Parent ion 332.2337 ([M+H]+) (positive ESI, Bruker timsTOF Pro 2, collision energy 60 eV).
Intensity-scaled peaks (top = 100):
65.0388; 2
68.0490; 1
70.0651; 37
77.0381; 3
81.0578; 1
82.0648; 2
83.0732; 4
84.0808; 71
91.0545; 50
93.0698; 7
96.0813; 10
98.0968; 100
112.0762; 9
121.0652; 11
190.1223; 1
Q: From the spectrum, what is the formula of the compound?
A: C19H29N3O2
Q: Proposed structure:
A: CN1CCCC1CNCc1ccccc1OCC(=O)N1CCCC1
Q: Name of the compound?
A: 2-[2-({[(1-methylpyrrolidin-2-yl)methyl]amino}methyl)phenoxy]-1-(pyrrolidin-1-yl)ethan-1-one
